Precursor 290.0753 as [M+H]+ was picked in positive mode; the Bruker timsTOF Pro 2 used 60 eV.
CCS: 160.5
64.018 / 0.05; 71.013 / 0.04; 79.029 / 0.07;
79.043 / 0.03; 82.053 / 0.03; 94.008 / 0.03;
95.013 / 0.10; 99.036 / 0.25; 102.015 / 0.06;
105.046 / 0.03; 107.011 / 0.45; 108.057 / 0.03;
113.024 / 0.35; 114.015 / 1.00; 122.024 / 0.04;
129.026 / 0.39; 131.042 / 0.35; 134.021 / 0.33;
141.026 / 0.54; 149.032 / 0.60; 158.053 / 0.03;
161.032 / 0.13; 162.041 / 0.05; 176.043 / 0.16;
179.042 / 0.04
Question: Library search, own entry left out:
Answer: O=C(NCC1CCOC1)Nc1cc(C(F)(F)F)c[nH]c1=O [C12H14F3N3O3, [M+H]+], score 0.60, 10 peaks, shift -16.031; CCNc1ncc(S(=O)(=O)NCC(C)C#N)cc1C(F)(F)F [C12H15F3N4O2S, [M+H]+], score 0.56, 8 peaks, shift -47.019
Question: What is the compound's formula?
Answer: C11H10F3N3O3
Question: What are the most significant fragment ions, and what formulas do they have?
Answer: 176.043 C6H5F3N3+; 161.032 C6H4F3N2+; 149.032 C5H4F3N2+; 141.026 C6H3F2N2+; 131.042 C5H5F2N2+; 129.026 C5H3F2N2+; 114.015 C5H2F2N+; 113.024 C5H5O3+
Question: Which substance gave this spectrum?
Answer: 2-({[4-(trifluoromethyl)pyrimidin-2-yl]methyl}carbamoyl)cyclopropane-1-carboxylic acid
Question: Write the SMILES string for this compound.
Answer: O=C(O)C1CC1C(=O)NCc1nccc(C(F)(F)F)n1
